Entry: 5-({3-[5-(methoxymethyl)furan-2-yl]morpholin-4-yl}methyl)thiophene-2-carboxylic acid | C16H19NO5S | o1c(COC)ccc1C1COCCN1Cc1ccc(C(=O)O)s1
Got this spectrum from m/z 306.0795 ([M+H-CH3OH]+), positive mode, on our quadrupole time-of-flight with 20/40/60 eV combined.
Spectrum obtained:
97.0103=0.10;99.0074=0.02;113.0062=0.18;141.0014=1.00;184.0429=0.28.
